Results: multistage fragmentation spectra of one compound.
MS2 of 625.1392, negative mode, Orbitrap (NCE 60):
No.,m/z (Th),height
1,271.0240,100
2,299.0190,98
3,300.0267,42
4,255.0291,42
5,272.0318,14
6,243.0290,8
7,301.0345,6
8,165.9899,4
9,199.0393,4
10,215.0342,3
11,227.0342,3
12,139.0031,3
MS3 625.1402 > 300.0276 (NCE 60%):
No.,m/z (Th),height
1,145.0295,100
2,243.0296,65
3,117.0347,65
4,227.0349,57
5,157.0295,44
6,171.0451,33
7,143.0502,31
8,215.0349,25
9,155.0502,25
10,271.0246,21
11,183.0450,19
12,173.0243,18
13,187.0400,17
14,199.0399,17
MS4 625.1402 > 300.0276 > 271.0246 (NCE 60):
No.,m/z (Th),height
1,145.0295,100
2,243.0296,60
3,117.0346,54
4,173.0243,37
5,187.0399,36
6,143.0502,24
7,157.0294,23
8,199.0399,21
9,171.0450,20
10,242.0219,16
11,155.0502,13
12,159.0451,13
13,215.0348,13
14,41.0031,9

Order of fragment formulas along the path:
C27H29O17- -(C12H21O10)-> C15H8O7- -(CHO)-> C14H7O6-
Q: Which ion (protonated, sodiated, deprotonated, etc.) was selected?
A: [M-H]-
Q: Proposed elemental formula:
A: C27H30O17
Q: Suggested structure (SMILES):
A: O=c1c(OC2OC(CO)C(O)C(O)C2O)c(-c2ccc(O)cc2)oc2c(OC3OC(CO)C(O)C(O)C3O)c(O)cc(O)c12
Q: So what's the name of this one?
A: Linocinamarin
Q: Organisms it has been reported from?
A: Rhodiola rosea
